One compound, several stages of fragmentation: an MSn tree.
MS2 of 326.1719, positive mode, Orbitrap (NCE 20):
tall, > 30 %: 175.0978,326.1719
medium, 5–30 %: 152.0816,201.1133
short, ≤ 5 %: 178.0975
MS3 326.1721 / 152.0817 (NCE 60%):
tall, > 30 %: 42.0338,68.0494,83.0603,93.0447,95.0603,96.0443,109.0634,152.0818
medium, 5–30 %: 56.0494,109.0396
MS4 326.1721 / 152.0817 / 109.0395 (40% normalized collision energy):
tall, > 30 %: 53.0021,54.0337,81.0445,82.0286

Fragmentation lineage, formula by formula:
C16H20N7O+, minus C9H10N4 gives C7H10N3O+, minus C2H5N gives C5H5N2O+
{"adduct": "[M+H]+", "formula": "C16H19N7O", "smiles": "COc1ccnc(N2CCN(c3nccn4nc(C)cc34)CC2)n1", "name": "4-methoxy-2-(4-{2-methylpyrazolo[1,5-a]pyrazin-4-yl}piperazin-1-yl)pyrimidine"}
